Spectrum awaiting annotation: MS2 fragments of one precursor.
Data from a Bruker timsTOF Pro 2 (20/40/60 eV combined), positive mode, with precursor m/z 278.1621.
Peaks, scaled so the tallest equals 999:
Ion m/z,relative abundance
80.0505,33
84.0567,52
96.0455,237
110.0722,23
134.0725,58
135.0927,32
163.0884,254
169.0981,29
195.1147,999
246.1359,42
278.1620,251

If [M+H]+ is correct, the neutral compound is 278.1621 - 1.0073 = 277.1548 Da.
For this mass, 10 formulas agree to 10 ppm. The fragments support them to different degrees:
C10H20FN5O3 -0.7 ppm, 98%
C11H24N3O3P -2.5 ppm, 95%
C12H24ClN3O2 -3.2 ppm, 77%
C13H19N5O2 +3.4 ppm, 100%
C8H20ClN9 +6.5 ppm, 79%
C13H19N5O2 accounts for the largest share of fragment intensity and is selected (+3.4 ppm, RDBE 7).
Subformula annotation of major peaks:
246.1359 C12H16N5O+, loss of methanol (CH4O)
195.1147 C10H15N2O2+, loss of C3H5N3
163.0884 C9H11N2O+, loss of C4H9N3O
134.0725 C7H8N3+, loss of C6H12N2O2
96.0455 C5H6NO+, loss of C8H14N4O
84.0567 C3H6N3+, loss of C10H14N2O2
80.0505 C5H6N+, loss of C8H14N4O2
Substructure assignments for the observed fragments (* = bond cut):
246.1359 *C1CC(c2nc(C)n[nH]2)N(Cc2cc(C)no2)C1
195.1147 *C1CC(OC)CN1Cc1cc(C)no1
163.0884 *C1CC(*)N(Cc2cc(C)no2)C1
96.0455 *Cc1cc(C)no1
Candidate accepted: COC1CC(c2nc(C)n[nH]2)N(Cc2cc(C)no2)C1, C13H19N5O2.
